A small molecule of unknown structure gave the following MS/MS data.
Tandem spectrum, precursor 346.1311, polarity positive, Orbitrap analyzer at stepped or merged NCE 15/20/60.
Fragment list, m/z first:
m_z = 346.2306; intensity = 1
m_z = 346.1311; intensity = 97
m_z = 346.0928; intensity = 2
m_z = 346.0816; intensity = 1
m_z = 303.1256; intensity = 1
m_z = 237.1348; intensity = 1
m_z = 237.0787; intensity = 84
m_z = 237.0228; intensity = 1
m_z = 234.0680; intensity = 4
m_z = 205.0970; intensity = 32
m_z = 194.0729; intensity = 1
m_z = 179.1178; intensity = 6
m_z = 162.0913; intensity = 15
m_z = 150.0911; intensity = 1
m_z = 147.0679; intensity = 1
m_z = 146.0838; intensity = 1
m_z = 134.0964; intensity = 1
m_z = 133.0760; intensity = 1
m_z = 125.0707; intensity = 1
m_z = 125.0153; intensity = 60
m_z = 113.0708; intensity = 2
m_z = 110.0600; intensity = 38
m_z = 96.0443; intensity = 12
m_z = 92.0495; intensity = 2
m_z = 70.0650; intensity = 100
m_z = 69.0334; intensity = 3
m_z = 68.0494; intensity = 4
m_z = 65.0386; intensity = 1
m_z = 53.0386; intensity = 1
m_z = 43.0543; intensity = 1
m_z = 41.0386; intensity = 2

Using [M+H]+, the arithmetic 346.1311 - 1.0073 gives 345.1238 Da for M.
Neutral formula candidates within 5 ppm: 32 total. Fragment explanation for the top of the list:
C17H20N3O3P -1.2 ppm, 100%
C18H20ClN3O2 -1.7 ppm, 100%
C11H17ClFN9O +2.8 ppm, 100%
C13H17F2N5O4 -3.0 ppm, 100%
Tied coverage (C18H20ClN3O2 / C17H20N3O3P). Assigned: C18H20ClN3O2 | -1.7 ppm | RDBE 10
MS2 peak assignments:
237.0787 C12H14ClN2O+, loss of C6H7NO
205.0970 C11H13N2O2+, loss of C7H8ClN
162.0913 C10H12NO+, loss of C8H9ClN2O
125.0153 C7H6Cl+, loss of C11H15N3O2; chlorobenzyl
110.0600 C6H8NO+, loss of C12H13ClN2O
96.0443 C5H6NO+, loss of C13H15ClN2O
70.0650 C4H8N+, loss of C14H13ClN2O2; pyrrolinium (proline/pyrrolidine immonium)
Fragment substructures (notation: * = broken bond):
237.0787 *C1CCN(C(=O)NCc2ccc(Cl)cc2)C1
205.0970 *C(=O)N1CCC(Oc2ccc(C)cn2)C1
162.0913 *CCC(C*)Oc1ccc(C)cn1
125.0153 *Cc1ccc(Cl)cc1
The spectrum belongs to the C18H20ClN3O2 compound c1(CNC(=O)N2CCC(Oc3ccc(C)cn3)C2)ccc(Cl)cc1.
